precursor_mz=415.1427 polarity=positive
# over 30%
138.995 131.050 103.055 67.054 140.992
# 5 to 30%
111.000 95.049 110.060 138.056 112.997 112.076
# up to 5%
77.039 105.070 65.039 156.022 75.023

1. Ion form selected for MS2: [M+H]+
2. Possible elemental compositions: C17H20F2N4O6 (+0.8 ppm), C13H25ClFN6O4P (+1.6 ppm), C22H23ClN2O4 (+1.9 ppm), C13H19FN10O3S (+1.9 ppm), C26H23O3P (-7.4 ppm); 190 CHNOPSFCl formulas within 10 ppm
3. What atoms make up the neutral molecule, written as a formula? C22H23ClN2O4
4. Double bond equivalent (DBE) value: 12
5. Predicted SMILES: c1(C(CC(=O)NC2CCC(C(=O)O)C2)NC(=O)c2ccccc2Cl)ccccc1
6. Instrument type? Bruker timsTOF Pro 2
7. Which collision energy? 60 eV
8. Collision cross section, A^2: 201.2
